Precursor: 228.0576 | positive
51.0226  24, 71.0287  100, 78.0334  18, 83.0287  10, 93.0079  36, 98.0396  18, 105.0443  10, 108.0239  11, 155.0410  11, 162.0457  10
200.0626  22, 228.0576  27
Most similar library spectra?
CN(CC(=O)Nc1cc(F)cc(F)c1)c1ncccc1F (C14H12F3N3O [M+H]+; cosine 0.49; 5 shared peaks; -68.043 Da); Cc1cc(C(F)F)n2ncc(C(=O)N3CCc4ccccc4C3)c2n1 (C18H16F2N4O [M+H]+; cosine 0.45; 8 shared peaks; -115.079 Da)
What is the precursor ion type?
[M+H]+
Formula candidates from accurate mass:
C14H10ClN (+0.6 ppm), C9H7F2N3O2 (-1.4 ppm), C6H14ClN3O2S (+3.5 ppm), C10H11FNO2P (-3.6 ppm), C12H6FN3O (+3.7 ppm); 7 CHNOPSFCl formulas within 5 ppm
Which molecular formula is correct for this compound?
C9H7F2N3O2
Which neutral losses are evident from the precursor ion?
CO (carbon monoxide) to 200.0626
Annotated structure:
C(F)(F)c1cc(C)nc2c(C(=O)O)cnn12
Instrument:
Orbitrap ID-X
CE:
NCE 60
